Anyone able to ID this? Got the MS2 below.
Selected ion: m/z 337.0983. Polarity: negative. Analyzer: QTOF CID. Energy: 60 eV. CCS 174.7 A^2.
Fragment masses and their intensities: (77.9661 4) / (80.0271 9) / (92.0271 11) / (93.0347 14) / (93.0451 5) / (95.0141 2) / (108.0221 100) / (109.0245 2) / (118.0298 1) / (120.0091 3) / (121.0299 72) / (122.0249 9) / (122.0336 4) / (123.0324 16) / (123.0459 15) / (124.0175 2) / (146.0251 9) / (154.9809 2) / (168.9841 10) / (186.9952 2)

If [M-H]- is correct, the neutral compound is 337.0983 + 1.0073 = 338.1056 Da.
82 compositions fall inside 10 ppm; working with C14H18N4O4S (+2.1 ppm; RDBE 8).
MS2 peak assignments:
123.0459 C7H7O2-, loss of C7H10N4O2S
121.0299 C7H5O2-, loss of C7H12N4O2S
93.0347 C6H5O-, loss of C8H12N4O3S
92.0271 C4H2N3-, loss of C10H15NO4S
80.0271 C3H2N3-, loss of C11H15NO4S
This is N-[(1-cyclobutyl-1H-1,2,3-triazol-4-yl)methyl]-2-hydroxy-6-methoxybenzene-1-sulfonamide (C14H18N4O4S): COc1cccc(O)c1S(=O)(=O)NCc1cn(C2CCC2)nn1
